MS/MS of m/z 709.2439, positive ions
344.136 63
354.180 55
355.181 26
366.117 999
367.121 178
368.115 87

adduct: [2M+Na]+
formula: C16H25NO3S2
fragments: 366.117 C16H25NNaO3S2+
instrument: Bruker timsTOF Pro 2
collision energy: 40 eV
ccs: 248.1
